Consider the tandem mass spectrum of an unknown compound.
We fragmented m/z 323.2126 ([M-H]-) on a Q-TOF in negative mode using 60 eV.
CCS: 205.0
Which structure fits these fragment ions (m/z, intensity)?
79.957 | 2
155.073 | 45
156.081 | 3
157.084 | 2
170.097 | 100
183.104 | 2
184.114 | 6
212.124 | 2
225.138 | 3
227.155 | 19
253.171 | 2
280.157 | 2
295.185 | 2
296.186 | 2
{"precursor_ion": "C21H27N2O-", "fragments": "227.155 C15H19N2-, 184.114 C13H14N-, 170.097 C12H12N-, 156.081 C11H10N-, 155.073 C11H9N-", "formula": "C21H28N2O", "rdbe": "9", "groups": "amide; benzene ring; indole; piperidine", "smiles": "CCc1cccc2c(C3CCN(C(=O)CC4CCC4)CC3)c[nH]c12", "name": "2-cyclobutyl-1-[4-(7-ethyl-1H-indol-3-yl)piperidin-1-yl]ethan-1-one"}
